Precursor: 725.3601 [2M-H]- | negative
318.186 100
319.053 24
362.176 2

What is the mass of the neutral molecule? 363.1834. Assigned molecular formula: C23H25NO3. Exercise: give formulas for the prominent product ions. 318.186 C22H24NO-. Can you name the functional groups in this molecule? carboxylic acid, amide, benzene ring. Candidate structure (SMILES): N(C(=O)c1ccc(CC(=O)O)cc1)(C1CC1)C1CC(c2ccccc2C)C1. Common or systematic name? 2-(4-{cyclopropyl[3-(2-methylphenyl)cyclobutyl]carbamoyl}phenyl)acetic acid. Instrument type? Bruker timsTOF Pro 2. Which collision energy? 20 eV. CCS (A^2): 269.0.
